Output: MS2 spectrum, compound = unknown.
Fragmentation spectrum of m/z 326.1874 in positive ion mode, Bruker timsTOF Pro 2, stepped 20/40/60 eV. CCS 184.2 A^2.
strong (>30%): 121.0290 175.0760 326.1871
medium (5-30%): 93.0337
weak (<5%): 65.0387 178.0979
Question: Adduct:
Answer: [M+H]+
Question: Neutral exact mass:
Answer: 325.1790
Question: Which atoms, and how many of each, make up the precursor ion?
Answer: C19H24N3O2+
Question: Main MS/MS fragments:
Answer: 175.0760 C11H11O2+; 121.0290 C7H5O2+; 93.0337 C6H5O+
Question: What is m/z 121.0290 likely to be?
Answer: C7H5O2+
Question: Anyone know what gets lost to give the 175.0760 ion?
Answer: C8H13N3
Question: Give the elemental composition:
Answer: C19H23N3O2
Question: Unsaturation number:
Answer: 10
Question: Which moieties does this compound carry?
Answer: amide, benzene ring, piperidine, pyrazole
Question: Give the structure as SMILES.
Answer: O=C(c1ccc(OCC2CC2)cc1)N1CCCC(c2ccn[nH]2)C1
